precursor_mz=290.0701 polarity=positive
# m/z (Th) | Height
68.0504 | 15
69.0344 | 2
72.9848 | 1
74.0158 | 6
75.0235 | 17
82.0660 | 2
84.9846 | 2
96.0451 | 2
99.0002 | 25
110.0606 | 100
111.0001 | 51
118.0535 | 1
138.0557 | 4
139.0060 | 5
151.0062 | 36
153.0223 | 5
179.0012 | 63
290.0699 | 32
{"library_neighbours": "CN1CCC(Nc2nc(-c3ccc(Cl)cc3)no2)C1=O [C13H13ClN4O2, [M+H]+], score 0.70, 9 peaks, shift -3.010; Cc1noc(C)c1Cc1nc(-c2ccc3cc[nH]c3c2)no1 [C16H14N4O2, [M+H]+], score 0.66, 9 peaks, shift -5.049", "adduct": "[M+H]+", "neutral_mass": "289.0618", "formula": "C14H12ClN3O2", "fragments": "179.0012 C8H4ClN2O+, 151.0062 C7H4ClN2+, 111.0001 C6H4Cl+, 110.0606 C6H8NO+, 75.0235 C6H3+", "smiles": "Cc1noc(C)c1Cc1nc(-c2ccccc2Cl)no1", "instrument": "Bruker timsTOF Pro 2", "collision_energy": "stepped 20/40/60 eV", "ccs": "168.6"}
